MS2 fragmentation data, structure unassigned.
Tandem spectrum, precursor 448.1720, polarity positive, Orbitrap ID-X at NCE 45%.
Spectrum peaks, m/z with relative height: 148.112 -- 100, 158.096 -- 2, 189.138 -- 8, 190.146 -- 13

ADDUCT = [M+H]+
FORMULA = C22H29N3O3S2
RDBE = 10
GROUPS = amide; aniline nitrogen; sulfonamide; benzene ring; piperazine; thiophene
SMILES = CCC(=O)N1CCc2sc(S(=O)(=O)N3CCN(c4cc(C)ccc4C)CC3)cc2C1
NAME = 1-(2-{[4-(2,5-DIMETHYLPHENYL)PIPERAZIN-1-YL]SULFONYL}-4H,5H,6H,7H-THIENO[3,2-C]PYRIDIN-5-YL)PROPAN-1-ONE
